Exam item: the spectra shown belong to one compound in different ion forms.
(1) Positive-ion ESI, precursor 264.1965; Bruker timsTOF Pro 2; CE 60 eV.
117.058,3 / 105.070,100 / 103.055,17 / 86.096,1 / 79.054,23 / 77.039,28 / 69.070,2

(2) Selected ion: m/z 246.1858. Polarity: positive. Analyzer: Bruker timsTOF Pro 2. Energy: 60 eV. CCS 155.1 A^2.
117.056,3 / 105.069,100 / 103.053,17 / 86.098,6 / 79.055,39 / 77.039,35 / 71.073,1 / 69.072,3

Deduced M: 263.1892 from 264.1965 as [M+H]+; 263.1891 from 246.1858 as [M+H-H2O]+.
- Which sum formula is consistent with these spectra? C16H25NO2
- Product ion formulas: from the [M+H-H2O]+ precursor, 105.069 C8H9+, 103.053 C8H7+, 86.098 C5H12N+, 79.055 C6H7+, 77.039 C6H5+
- 2D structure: Cc1ccc(CC(=O)NC(CCO)C(C)(C)C)cc1
